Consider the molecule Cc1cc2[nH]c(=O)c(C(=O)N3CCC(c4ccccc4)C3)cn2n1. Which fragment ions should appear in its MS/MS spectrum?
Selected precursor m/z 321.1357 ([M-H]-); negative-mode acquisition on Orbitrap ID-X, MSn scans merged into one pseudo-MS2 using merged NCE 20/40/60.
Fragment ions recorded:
strong (>30%): 120.0456 148.0517 92.0506
medium (5-30%): 321.1357 93.0095 118.0300 65.0145 94.0299
